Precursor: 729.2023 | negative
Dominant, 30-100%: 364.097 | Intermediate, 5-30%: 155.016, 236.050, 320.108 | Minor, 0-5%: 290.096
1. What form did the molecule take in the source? [2M-H]-
2. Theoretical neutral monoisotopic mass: 365.1045
3. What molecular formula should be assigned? C16H19N3O5S
4. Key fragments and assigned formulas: 364.097 C16H18N3O5S-, 320.108 C15H18N3O3S-, 236.050 C10H10N3O2S-, 155.016 C7H7O2S-
5. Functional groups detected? carboxylic acid, sulfonamide, benzene ring, pyrazole
6. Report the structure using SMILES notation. Cc1cc(S(=O)(=O)Nc2ccn(C3CCOCC3)n2)ccc1C(=O)O
7. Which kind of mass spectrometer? Bruker timsTOF Pro 2
8. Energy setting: 40 eV
9. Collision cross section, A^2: 262.9
